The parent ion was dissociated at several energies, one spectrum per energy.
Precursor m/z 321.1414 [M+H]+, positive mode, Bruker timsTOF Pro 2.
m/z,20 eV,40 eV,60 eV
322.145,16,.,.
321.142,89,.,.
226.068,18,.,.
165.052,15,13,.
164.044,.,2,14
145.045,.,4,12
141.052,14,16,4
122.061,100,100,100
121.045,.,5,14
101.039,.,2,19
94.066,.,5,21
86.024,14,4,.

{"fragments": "226.068 C11H10F2NO2+, 165.052 C10H7F2+, 164.044 C10H6F2+, 141.052 C8H7F2+, 122.061 C7H8NO+, 121.045 C8H6F+, 101.039 C8H5+, 94.066 C6H8N+", "formula": "C17H18F2N2O2", "smiles": "Cc1ccc(C(=O)N2CC(O)CC2c2cc(F)ccc2F)n1C"}
